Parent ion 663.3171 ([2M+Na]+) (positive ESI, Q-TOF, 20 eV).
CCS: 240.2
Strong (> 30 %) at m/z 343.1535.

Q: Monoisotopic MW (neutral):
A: 320.1637
Q: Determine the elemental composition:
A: C19H20N4O
Q: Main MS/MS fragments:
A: 343.1535 C19H20N4NaO+
